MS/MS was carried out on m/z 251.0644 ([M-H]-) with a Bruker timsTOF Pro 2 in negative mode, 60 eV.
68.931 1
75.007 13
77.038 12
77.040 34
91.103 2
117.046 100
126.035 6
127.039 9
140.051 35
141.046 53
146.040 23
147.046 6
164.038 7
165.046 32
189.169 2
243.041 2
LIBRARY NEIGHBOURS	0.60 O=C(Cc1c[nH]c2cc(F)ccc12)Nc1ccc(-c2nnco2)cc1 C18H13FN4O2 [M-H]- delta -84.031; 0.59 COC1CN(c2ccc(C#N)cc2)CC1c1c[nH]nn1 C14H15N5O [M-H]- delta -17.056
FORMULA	C12H10F2N2O2
FRAGMENTS	165.046 C11H5N2-, 164.038 C11H4N2-, 141.046 C9H5N2-, 140.051 C10H6N-
